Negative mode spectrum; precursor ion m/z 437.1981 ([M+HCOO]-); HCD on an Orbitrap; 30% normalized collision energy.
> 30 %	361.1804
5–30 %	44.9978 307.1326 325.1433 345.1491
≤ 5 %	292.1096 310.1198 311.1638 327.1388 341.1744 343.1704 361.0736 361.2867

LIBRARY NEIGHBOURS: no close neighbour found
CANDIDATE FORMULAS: C22H29FO5 (0.0 ppm), C13H31F2N4O5P (-0.3 ppm), C18H28N6O2S (+1.2 ppm), C15H26F6N4O (-3.0 ppm); 37 CHNOPSFCl formulas within 5 ppm
FORMULA: C22H29FO5
CLASS: Hydroxysteroids
SMILES: CC1CC2C3CCC4=CC(=O)C=CC4(C)C3(F)C(O)CC2(C)C1(O)C(=O)CO
